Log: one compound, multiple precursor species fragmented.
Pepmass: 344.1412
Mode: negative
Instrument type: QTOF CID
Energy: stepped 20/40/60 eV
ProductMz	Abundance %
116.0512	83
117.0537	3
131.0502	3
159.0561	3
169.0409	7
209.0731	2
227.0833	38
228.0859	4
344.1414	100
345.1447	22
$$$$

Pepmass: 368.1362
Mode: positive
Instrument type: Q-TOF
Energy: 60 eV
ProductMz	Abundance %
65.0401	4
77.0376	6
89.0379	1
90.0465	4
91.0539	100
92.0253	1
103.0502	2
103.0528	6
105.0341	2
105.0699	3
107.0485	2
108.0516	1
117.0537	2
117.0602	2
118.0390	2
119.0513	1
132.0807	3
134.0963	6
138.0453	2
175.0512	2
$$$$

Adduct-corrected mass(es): 345.1485 from 344.1412 as [M-H]-, 345.1470 from 368.1362 as [M+Na]+.
FORMULA	C21H19N3O2
FRAGMENTS	from the [M+Na]+ precursor, 134.0963 C9H12N+, 132.0807 C9H10N+, 91.0539 C7H7+, 90.0465 C7H6+, 77.0376 C6H5+
SMILES	Cc1ccc(-c2nc(CCNC(=O)c3cc(C#N)ccc3C)co2)cc1
